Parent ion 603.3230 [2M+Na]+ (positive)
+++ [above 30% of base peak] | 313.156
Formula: C13H26N2O3S. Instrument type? Bruker timsTOF Pro 2. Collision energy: 20 eV. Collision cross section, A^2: 255.0.
